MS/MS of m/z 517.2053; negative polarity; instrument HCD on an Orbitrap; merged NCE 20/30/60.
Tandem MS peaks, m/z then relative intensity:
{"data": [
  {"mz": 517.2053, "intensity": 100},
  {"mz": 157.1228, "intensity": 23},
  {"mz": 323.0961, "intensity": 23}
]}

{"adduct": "[M+Cl]-", "neutral_mass": "482.2363", "formula": "C21H38O12", "rdbe": "3", "class": "Saccharolipids", "smiles": "CC(C)CCCCCC(=O)OCC1OC(OC2OC(CO)C(O)C(O)C2O)C(O)C(O)C1O"}
